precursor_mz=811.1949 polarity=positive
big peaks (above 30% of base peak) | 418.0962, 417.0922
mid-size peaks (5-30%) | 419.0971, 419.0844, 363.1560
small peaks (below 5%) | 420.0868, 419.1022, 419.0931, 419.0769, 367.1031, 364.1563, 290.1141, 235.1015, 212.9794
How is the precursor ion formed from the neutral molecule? [2M+Na]+
Uncharged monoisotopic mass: 394.1021
Elemental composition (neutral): C18H22N2O4S2
Instrument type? Bruker timsTOF Pro 2
Energy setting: 40 eV
CCS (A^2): 284.4
